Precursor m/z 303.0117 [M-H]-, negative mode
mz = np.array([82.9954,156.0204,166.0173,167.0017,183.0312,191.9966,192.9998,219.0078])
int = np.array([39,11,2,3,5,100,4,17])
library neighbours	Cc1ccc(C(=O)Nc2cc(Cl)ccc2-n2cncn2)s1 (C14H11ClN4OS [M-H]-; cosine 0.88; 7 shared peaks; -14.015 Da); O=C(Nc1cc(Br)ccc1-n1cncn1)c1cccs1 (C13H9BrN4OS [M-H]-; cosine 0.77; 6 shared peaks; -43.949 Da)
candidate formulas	C13H9ClN4OS (+1.4 ppm), C8H9ClF4N4S (+5.7 ppm), C12H13ClO5S (+5.8 ppm), C18H5FO4 (+5.9 ppm), C7H9Cl2F3N6 (-9.2 ppm); 76 CHNOPSFCl formulas within 10 ppm
formula	C13H9ClN4OS
fragments	219.0078 C9H4ClN4O-; 183.0312 C9H3N4O-; 82.9954 C4H3S-
name	N-[5-chloro-2-(1H-1,2,4-triazol-1-yl)phenyl]thiophene-2-carboxamide
smiles	O=C(Nc1cc(Cl)ccc1-n1cncn1)c1cccs1
instrument	Bruker timsTOF Pro 2
collision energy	40 eV
ccs	162.7
